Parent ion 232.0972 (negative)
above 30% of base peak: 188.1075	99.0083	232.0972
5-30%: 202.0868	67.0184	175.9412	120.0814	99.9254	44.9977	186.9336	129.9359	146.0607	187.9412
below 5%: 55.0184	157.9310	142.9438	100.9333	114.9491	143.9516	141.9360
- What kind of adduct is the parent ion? [M-H]-
- Based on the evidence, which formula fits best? C13H15NO3
- Precursor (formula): C13H14NO3-
- Main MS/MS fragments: 202.0868 C12H12NO2-; 188.1075 C12H14NO-; 120.0814 C8H10N-; 99.0083 C4H3O3-; 67.0184 C4H3O-
- What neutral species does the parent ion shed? CH2O (formaldehyde) to 202.0868, CO2 (carbon dioxide) to 188.1075
- What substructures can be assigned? carboxylic acid, lactam, benzene ring
- Structure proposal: Cc1cccc(N2CC(C(=O)O)CC2=O)c1C
- Instrument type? Orbitrap ID-X
- Which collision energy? NCE 20/30/60 merged
